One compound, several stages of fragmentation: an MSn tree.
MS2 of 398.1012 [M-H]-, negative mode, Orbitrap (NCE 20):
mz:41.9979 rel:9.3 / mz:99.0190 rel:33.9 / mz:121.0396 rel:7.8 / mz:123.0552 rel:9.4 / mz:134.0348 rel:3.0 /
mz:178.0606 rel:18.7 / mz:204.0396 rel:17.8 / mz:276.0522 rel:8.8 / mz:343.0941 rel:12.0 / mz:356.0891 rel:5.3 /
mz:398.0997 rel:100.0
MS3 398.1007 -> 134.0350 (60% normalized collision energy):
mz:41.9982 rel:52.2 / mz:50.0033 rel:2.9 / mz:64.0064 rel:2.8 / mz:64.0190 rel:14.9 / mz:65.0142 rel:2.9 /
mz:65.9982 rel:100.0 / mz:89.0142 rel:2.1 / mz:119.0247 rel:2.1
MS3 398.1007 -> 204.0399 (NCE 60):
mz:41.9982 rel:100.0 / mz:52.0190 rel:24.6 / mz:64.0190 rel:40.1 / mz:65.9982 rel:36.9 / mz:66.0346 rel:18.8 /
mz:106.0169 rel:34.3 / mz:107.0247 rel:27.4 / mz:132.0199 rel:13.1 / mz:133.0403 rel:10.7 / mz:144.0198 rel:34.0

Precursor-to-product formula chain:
C19H17ClN5O3- -(C13H13ClN2O2)-> C6H4N3O-
C19H17ClN5O3- -(C10H11ClN2)-> C9H6N3O3-
1. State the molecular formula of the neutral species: C19H18ClN5O3
2. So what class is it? Organoheterocyclic compounds > Indoles and derivatives > Indoles
3. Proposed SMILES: Cc1nn(CC(=O)NCCc2c[nH]c3ccc(Cl)cc23)c(=O)c2noc(C)c12
4. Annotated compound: N-[2-(5-CHLORO-1H-INDOL-3-YL)ETHYL]-2-{3,4-DIMETHYL-7-OXO-6H,7H-[1,2]OXAZOLO[3,4-D]PYRIDAZIN-6-YL}ACETAMIDE
